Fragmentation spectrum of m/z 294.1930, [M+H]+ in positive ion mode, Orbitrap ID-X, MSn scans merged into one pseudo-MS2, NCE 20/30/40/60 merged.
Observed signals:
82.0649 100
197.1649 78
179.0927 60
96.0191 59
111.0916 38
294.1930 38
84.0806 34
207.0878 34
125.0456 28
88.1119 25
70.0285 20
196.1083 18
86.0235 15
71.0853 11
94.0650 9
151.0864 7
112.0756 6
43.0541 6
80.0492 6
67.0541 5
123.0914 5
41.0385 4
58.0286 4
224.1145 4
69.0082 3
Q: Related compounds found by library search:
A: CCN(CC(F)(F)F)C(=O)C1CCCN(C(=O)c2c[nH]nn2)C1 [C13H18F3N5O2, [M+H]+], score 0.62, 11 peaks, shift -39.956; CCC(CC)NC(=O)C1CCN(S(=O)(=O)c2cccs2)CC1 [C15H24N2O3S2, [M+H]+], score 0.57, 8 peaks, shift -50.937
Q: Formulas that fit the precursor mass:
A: C14H23N5O2 (+1.9 ppm), C14H31NOS2 (+3.5 ppm), C12H28N3O3P (-3.8 ppm), C13H28ClN3O2 (-4.4 ppm); 6 CHNOPSFCl formulas within 5 ppm
Q: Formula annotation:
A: C14H23N5O2
Q: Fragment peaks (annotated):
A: 197.1649 C11H21N2O+, 179.0927 C8H11N4O+, 82.0649 C5H8N+
Q: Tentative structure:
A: CC(C)C(C)NC(=O)C1CCN(C(=O)c2cn[nH]n2)CC1
